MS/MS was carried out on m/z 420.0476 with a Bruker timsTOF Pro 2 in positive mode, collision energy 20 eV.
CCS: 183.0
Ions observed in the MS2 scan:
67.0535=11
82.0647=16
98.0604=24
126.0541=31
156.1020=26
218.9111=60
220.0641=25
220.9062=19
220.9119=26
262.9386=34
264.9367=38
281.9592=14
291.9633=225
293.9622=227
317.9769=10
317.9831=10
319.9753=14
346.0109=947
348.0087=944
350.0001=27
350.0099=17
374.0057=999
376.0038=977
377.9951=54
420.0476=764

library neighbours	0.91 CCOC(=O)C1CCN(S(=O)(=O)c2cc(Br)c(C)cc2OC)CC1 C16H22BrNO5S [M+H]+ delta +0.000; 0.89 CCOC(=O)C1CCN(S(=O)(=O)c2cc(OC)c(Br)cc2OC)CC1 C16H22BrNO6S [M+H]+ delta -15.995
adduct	[M+H]+
neutral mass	419.0402
formula	C16H22BrNO5S
neutral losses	C2H6O (ethanol) to 374.0057
name	ethyl 1-(5-bromo-2-ethoxybenzenesulfonyl)piperidine-4-carboxylate
smiles	CCOC(=O)C1CCN(S(=O)(=O)c2cc(Br)ccc2OCC)CC1
